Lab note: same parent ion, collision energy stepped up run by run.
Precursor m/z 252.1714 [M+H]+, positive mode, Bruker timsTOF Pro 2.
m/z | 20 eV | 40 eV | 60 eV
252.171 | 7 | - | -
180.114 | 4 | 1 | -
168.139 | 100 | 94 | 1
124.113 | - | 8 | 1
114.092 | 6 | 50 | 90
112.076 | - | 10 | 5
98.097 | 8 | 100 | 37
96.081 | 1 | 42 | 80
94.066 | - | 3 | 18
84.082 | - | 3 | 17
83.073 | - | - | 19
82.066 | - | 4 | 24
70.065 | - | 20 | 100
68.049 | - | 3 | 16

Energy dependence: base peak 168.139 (C10H18NO+) at low CE -> 70.065 (C4H8N+) at high CE.
Fragments: 168.139 C10H18NO+, 114.092 C6H12NO+, 98.097 C6H12N+, 96.081 C6H10N+, 94.066 C6H8N+, 84.082 C5H10N+, 83.073 C5H9N+, 82.066 C5H8N+
Formula: C13H21N3O2
Smiles: Cc1nc(C2CCCN2CCOCC2CC2)no1
